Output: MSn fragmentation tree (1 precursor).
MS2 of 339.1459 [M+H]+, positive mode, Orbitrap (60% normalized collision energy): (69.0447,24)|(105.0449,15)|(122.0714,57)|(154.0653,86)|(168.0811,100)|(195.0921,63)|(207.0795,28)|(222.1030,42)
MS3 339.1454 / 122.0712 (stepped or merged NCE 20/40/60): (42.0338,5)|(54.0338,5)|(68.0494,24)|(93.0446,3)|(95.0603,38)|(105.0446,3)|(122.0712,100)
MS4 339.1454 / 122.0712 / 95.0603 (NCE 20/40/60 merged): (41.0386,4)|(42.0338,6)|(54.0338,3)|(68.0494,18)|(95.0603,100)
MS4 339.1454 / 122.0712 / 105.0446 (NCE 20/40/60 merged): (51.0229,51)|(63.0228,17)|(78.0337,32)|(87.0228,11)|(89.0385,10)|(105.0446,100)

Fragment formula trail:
C18H19N4O3+, minus C12H11NO3 gives C6H8N3+, minus CHN gives C5H7N2+
C18H19N4O3+, minus C12H11NO3 gives C6H8N3+, minus H3N gives C6H5N2+
- Molecular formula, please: C18H18N4O3
- Enter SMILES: O=C(O)CCC(=O)N1CCc2[nH]cnc2C1c1cccc2[nH]ccc12
